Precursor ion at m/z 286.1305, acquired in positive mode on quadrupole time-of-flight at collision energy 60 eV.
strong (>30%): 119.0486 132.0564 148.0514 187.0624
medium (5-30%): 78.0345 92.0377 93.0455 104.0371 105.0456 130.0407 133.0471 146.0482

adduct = [M+H]+
formula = C14H15N5O2
smiles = CC(C)(C)c1nc(Cn2cnc3cnccc3c2=O)no1
